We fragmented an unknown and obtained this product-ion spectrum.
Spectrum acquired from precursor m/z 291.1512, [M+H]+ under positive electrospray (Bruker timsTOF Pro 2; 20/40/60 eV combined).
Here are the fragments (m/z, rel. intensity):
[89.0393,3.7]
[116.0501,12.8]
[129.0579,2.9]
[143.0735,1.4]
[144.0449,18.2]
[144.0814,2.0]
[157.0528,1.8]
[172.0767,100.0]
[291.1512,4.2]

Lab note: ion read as [M+H]+, so M = 291.1512 - 1.0073 = 290.1439 Da.
10 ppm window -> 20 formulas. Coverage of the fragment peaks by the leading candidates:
C9H19FN8S +0.6 ppm, 91%
C16H19FN2O2 +3.0 ppm, 100%
C16H22N2OS -4.7 ppm, 100%
C11H20ClFN6 +5.9 ppm, 87%
C19H18N2O +6.9 ppm, 100%
Same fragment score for C16H19FN2O2 and C19H18N2O; reported formula C16H19FN2O2 (error +3.0 ppm, RDBE 8).
Proposed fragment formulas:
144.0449 C9H6NO+, loss of C7H14FNO
116.0501 C5H7FNO+, loss of C11H13NO
89.0393 C4H6FO+, loss of C12H14N2O
Structural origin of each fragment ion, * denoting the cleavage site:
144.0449 *C(=O)c1cn(*)c2ccccc12
116.0501 *N1CC(F)CC1CO
89.0393 *C(F)CC(*)CO
Identified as CCn1cc(C(=O)N2CC(F)CC2CO)c2ccccc21 (molecular formula C16H19FN2O2).
